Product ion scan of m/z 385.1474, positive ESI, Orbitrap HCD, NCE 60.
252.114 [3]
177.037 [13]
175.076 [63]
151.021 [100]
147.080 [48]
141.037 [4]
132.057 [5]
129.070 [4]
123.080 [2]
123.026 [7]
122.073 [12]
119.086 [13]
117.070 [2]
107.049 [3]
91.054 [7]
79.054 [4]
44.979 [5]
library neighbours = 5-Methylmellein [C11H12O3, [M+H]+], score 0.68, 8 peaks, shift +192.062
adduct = [M+H]+
formula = C22H24O4S
fragments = 177.037 C10H9OS+; 175.076 C11H11O2+; 151.021 C8H7OS+; 147.080 C10H11O+; 123.026 C7H7S+; 122.073 C8H10O+; 119.086 C9H11+; 91.054 C7H7+
rdbe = 11
smiles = CSc1ccc(C(=O)C=Cc2cc(C)c(OC(C)(C)C(=O)O)c(C)c2)cc1
name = Elafibranor
